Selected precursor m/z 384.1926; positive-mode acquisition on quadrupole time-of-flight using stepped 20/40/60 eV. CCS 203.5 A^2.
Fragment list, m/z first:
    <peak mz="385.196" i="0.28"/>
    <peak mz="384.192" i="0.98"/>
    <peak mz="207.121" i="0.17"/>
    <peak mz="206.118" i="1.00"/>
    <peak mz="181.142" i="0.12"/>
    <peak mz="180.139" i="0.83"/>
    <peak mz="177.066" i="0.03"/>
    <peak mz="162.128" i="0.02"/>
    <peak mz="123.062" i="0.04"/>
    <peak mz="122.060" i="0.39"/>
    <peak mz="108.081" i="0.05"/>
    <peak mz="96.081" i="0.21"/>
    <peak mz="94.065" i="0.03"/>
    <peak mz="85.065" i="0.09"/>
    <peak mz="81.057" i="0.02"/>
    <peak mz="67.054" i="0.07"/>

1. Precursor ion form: [M+H]+
2. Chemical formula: C21H25N3O4
3. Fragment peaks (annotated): 206.118 C12H16NO2+; 180.139 C11H18NO+; 122.060 C7H8NO+; 96.081 C6H10N+; 85.065 C5H9O+
4. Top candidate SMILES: Cc1cc(C(=O)Nc2ccc3c(c2)NC(=O)C(C)O3)c(C)n1C1CCCOC1
